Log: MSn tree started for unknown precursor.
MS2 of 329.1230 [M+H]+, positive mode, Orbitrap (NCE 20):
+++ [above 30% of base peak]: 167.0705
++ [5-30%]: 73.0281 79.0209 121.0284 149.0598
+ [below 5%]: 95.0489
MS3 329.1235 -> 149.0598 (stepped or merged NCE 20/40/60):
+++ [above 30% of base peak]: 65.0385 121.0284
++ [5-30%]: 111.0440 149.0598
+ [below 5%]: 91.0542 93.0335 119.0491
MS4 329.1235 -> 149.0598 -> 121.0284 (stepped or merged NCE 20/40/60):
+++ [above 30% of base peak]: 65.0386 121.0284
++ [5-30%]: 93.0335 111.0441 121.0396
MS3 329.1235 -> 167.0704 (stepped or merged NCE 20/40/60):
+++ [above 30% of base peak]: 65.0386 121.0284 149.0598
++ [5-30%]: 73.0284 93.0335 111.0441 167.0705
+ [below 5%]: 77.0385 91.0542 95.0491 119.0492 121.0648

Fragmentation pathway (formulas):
C15H21O8+ -(C6H12O6)-> C9H9O2+ -(C2H4)-> C7H5O2+
C15H21O8+ -(C6H10O5)-> C9H11O3+
Molecular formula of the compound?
C15H20O8
Class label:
Fatty Acyls / Fatty acyl glycosides
SMILES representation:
O=C(CCOC1OC(CO)C(O)C(O)C1O)c1ccc(O)cc1
Producer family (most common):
Pinaceae
